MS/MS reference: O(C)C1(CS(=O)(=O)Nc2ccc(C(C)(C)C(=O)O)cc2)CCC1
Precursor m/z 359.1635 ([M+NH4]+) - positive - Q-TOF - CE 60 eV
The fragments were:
High, 30-100% at m/z 106.066	130.065	134.097	144.081	158.097	172.112	200.144.
Mid, 5-30% at m/z 157.089.
